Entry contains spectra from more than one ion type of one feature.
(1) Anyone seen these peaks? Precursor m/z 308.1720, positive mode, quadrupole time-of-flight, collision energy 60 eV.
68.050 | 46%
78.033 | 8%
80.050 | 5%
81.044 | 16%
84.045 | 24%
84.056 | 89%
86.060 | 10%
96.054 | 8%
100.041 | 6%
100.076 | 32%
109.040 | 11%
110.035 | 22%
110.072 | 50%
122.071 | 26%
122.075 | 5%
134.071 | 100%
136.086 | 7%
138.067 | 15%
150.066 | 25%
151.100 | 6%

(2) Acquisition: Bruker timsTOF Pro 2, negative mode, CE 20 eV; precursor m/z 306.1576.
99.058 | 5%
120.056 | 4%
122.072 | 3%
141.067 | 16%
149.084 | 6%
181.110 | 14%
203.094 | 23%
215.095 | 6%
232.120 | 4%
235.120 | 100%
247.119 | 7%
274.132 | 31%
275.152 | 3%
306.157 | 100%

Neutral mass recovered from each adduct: 307.1647 from 308.1720 as [M+H]+; 307.1649 from 306.1576 as [M-H]-.
- Which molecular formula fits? C14H21N5O3
- Give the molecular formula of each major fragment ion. from the [M-H]- precursor, 274.132 C13H16N5O2-; 235.120 C11H15N4O2-; 203.094 C10H11N4O-; 181.110 C8H13N4O-; 141.067 C6H9N2O2-
- 2D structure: COC1CC(c2nc(C)n[nH]2)N(C(=O)C2CN(C(C)=O)C2)C1
